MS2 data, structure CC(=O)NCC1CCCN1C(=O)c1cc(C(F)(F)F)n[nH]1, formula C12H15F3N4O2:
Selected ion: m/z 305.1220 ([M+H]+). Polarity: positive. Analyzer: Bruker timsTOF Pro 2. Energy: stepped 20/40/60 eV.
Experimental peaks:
163.0119 999 C5H2F3N2O+
246.0851 502 C10H11F3N3O+
245.1013 347 C10H12F3N4+
305.1223 280 C12H16F3N4O2+
192.0383 199 C6H5F3N3O+
84.0811 192 C5H10N+
143.0056 169 C5HF2N2O+
263.1116 141 C10H14F3N4O+
87.0043 135
126.0918 99 C7H12NO+
114.9993 97
287.1119 62 C12H14F3N4O+
125.1079 56 C7H13N2+
67.0547 22 C5H7+
Ion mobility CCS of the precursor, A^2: 163.8
